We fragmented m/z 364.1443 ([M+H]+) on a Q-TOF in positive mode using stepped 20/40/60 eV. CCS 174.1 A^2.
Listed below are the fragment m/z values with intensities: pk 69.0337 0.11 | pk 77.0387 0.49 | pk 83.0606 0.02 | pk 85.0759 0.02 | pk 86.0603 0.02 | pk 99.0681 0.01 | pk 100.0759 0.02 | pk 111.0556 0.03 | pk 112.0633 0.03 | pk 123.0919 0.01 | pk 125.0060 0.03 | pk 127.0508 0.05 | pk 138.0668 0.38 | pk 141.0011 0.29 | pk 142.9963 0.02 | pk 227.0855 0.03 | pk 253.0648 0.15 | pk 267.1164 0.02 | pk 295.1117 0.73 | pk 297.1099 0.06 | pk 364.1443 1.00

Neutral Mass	363.1365
Formula	C16H21N5O3S
Rdbe	9
Groups	amide; sulfonamide; benzene ring; piperazine
Smiles	CC(Cn1cncn1)C(=O)N1CCN(S(=O)(=O)c2ccccc2)CC1
